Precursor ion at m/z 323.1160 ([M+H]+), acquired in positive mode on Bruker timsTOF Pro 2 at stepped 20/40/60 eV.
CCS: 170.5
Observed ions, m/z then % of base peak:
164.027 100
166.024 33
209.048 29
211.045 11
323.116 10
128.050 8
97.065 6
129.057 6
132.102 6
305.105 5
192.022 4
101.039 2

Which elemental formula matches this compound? C16H19ClN2O3
Library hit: 2-(5-chloro-1H-indol-3-yl)-N-[4-(hydroxymethyl)oxan-4-yl]acetamide
Which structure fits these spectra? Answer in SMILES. N(C(=O)Cc1c[nH]c2ccc(Cl)cc12)C1(CO)CCOCC1
